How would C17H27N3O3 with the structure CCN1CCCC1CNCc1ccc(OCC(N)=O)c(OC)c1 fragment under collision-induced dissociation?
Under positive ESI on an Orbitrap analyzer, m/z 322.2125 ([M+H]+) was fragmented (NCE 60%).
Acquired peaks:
• 84.0803 → 9
• 112.1116 → 31
• 137.0592 → 100
